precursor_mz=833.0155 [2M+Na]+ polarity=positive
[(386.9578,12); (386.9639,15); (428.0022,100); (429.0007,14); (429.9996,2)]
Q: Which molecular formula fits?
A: C16H12ClN5O2S2
Q: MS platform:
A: Bruker timsTOF Pro 2
Q: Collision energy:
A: 60 eV
Q: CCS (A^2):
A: 273.9
